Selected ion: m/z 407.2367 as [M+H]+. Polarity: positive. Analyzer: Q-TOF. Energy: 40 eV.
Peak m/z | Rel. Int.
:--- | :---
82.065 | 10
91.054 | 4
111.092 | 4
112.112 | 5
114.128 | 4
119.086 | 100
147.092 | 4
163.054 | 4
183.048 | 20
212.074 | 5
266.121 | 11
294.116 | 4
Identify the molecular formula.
C22H34N2O3S
Moieties:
amide, sulfonamide, benzene ring, piperidine
Write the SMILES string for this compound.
Cc1cc(C)c(S(=O)(=O)N2CCC(C(=O)NC3CCCCCC3)CC2)c(C)c1
